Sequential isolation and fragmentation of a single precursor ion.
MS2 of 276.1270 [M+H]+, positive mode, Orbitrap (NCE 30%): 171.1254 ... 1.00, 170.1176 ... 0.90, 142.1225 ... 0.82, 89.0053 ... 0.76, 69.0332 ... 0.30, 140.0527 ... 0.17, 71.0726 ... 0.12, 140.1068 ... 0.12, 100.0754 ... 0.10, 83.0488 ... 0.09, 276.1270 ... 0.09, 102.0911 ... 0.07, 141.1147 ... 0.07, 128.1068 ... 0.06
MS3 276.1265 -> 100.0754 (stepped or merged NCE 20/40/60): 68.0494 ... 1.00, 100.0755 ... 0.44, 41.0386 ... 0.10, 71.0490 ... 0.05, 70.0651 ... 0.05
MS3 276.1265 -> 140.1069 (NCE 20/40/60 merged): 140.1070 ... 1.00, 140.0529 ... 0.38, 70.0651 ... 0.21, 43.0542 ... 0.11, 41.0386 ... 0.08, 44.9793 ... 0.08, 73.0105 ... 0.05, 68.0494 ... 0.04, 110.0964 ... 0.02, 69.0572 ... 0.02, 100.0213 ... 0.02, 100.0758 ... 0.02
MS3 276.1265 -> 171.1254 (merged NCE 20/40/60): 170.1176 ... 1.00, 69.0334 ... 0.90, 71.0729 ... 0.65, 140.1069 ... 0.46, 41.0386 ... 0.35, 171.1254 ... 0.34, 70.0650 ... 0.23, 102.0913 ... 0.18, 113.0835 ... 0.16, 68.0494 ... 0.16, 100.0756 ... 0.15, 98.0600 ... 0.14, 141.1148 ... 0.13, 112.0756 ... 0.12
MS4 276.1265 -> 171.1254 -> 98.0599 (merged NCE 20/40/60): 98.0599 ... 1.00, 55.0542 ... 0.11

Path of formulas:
C12H22NO4S+ -(C7H12O3S)-> C5H10NO+
C12H22NO4S+ -(C4H8O3S)-> C8H14NO+
C12H22NO4S+ -(C3H5O2S)-> C9H17NO2+ -(C4H9O)-> C5H8NO+
FORMULA	C12H21NO4S
SMILES	COC1CCN(C(=O)C(C)(C)S(=O)(=O)C2CC2)C1
